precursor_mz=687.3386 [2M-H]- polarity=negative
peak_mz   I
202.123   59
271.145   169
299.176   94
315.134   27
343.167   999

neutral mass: 344.1736
formula: C19H24N2O4
smiles: O=C(NC1(C(=O)O)CCC1)c1ccc(CNC(=O)C2CCCC2)cc1
instrument: Bruker timsTOF Pro 2
collision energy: 20/40/60 eV combined
ccs: 265.0
